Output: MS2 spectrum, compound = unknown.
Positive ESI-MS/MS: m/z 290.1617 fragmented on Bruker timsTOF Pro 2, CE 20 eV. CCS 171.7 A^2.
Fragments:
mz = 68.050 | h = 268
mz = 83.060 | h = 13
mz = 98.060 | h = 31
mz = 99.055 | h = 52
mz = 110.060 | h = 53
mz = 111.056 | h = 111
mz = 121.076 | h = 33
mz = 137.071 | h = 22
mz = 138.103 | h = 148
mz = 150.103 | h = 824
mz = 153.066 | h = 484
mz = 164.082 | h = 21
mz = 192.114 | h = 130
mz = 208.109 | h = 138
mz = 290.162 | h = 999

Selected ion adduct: [M+H]+
Neutral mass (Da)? 289.1539
Calculated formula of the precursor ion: C14H20N5O2+
Name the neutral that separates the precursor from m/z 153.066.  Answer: C7H11N3
Give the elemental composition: C14H19N5O2
Translate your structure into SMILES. Cc1cnn(C2CN(CCC(=O)Nc3cc(C)on3)C2)c1
